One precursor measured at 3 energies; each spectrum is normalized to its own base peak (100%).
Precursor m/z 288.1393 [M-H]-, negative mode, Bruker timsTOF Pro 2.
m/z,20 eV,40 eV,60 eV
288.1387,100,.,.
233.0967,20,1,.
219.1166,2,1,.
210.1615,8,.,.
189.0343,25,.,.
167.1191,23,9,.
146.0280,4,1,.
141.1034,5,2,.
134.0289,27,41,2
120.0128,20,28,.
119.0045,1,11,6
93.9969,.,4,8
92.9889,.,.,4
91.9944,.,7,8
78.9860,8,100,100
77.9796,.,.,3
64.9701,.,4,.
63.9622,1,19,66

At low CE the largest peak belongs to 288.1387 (C12H22N3O3S-); by high CE, 78.9860 (CH3O2S-) is largest.
What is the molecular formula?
C12H23N3O3S
Resolved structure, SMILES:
C1CC(C)CCN1C(=O)NCCS(=O)(=O)NC1CC1
